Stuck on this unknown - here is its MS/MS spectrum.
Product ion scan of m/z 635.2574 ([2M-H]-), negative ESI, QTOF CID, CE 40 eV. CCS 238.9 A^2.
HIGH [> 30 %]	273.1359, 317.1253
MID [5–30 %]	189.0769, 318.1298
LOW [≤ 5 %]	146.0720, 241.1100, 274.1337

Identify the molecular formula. C15H18N4O4
What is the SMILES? O=C(c1cnc2c(c1)c(C)nn2C)N1CCC(OC)(C(=O)O)C1
Q: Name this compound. 1-{1,3-dimethyl-1H-pyrazolo[3,4-b]pyridine-5-carbonyl}-3-methoxypyrrolidine-3-carboxylic acid
